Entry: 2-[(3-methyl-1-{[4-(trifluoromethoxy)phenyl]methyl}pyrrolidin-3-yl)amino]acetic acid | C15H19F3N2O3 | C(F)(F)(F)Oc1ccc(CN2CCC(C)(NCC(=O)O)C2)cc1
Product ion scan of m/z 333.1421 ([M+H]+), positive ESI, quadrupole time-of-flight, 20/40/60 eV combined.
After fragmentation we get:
strong (>30%): 175.0374 333.1425
medium (5-30%): 68.9949 109.0452 258.1107
Ion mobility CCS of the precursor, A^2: 171.9
